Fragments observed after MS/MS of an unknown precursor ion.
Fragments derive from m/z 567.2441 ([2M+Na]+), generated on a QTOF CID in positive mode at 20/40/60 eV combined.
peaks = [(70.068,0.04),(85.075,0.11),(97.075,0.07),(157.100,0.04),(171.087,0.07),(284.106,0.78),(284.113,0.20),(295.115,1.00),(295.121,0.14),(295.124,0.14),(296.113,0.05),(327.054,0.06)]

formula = C14H16N4O2
smiles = Cc1cc(NC(=O)N2CCCC2c2cccnc2)no1
